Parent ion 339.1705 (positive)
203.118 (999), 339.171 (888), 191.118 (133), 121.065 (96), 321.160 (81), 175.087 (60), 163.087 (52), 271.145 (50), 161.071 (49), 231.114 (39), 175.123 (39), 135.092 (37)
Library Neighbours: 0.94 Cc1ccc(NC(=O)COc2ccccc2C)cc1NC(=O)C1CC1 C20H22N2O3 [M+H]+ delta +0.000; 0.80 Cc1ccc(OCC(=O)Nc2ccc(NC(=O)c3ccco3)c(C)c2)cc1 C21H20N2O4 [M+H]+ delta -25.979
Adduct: [M+H]+
Neutral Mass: 338.1630
Formula: C20H22N2O3
Fragments: 321.160 C20H21N2O2+, 271.145 C16H19N2O2+, 203.118 C12H15N2O+, 191.118 C11H15N2O+, 175.087 C10H11N2O+, 163.087 C9H11N2O+, 161.071 C9H9N2O+, 121.065 C8H9O+
Rdbe: 11
Smiles: Cc1cccc(OCC(=O)Nc2cccc(NC(=O)C3CC3)c2C)c1
Instrument: Orbitrap ID-X
Collision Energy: NCE 20
